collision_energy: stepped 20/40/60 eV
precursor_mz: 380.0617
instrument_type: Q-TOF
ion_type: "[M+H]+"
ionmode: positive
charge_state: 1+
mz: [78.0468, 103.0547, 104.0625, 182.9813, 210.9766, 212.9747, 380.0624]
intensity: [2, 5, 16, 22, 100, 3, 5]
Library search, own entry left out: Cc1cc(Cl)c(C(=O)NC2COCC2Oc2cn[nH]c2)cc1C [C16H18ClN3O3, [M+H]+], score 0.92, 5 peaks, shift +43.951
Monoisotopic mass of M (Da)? 379.0532
Q: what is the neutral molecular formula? C16H18BrN3O3
Which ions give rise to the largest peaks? 210.9766 C9H8BrO+, 182.9813 C8H8Br+, 104.0625 C8H8+, 103.0547 C8H7+
Molecular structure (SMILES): Cc1cc(C)c(Br)c(C(=O)N2CC(O)CC2c2nc(C)no2)c1
